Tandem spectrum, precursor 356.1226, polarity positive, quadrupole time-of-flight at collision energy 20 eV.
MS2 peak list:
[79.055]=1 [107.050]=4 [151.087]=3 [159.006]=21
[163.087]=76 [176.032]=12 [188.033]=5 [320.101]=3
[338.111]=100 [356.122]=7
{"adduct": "[M+H]+", "formula": "C16H16F3N3O3", "groups": "amide; alcohol; benzene ring; aryl fluoride", "smiles": "Cc1noc(C2CC(O)C(CNC(=O)c3ccc(F)c(F)c3F)C2)n1"}
